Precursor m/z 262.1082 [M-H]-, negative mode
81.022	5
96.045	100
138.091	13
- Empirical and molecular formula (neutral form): C14H17NO4
- Sum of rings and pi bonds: 7
- Proposed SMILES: O=C(CC1CC=CCC1)NCc1ccc(C(=O)O)o1
- Chemical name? 5-{[2-(cyclohex-3-en-1-yl)acetamido]methyl}furan-2-carboxylic acid
- Instrument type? Bruker timsTOF Pro 2
- Energy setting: 40 eV
- CCS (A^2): 168.7
